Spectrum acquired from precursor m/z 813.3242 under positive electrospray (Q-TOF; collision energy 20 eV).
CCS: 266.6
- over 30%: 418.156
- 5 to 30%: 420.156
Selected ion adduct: [2M+Na]+. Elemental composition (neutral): C22H25N3O2S. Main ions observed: 418.156 C22H25N3NaO2S+. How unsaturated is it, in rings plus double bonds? 12.
